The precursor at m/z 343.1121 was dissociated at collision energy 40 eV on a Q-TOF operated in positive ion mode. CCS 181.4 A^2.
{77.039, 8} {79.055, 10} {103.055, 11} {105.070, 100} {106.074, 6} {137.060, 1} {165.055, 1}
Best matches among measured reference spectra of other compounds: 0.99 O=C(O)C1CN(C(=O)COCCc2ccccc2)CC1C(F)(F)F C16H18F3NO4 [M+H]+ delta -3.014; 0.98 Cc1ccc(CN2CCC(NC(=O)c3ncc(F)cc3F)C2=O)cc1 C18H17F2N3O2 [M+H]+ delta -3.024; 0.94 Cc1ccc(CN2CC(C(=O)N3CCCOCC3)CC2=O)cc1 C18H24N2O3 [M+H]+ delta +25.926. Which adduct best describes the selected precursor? [M+H]+. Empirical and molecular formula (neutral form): C18H18N2O3S. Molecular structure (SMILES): c1(OC)cc(OC)cc(-c2nnc(SCCc3ccccc3)o2)c1.
